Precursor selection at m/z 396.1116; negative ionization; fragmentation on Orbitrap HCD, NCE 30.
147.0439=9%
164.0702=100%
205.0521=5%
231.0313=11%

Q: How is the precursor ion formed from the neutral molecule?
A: [M-H]-
Q: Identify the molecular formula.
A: C21H20ClN3O3
Q: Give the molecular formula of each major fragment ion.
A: 147.0439 C7H5N3O-
Q: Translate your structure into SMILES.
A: Cc1[nH]nc(-c2ccc(Cl)cc2)c1CC(=O)NC(Cc1ccccc1)C(=O)O
